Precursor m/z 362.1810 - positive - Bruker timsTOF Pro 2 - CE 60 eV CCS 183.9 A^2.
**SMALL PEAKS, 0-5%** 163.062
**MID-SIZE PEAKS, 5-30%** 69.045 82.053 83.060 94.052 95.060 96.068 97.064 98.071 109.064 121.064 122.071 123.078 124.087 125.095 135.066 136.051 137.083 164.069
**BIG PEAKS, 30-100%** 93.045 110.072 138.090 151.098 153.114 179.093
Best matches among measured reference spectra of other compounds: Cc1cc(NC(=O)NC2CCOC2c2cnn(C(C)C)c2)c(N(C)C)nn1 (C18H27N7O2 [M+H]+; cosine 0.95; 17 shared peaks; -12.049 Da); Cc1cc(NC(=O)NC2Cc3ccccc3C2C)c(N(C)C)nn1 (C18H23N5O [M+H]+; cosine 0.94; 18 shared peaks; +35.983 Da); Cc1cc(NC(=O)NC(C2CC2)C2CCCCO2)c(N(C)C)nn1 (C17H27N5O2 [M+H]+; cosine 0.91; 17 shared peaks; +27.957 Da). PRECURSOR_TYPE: [M+H]+. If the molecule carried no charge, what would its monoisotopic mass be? 361.1726. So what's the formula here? C15H22F3N5O2. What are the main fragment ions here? 153.114 C7H13N4+, 110.072 C5H8N3+, 93.045 C5H5N2+. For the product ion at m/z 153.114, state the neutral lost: C8H10F3NO2. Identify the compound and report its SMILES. Cc1cc(NC(=O)NC(CC2CCCO2)C(F)(F)F)c(N(C)C)nn1.
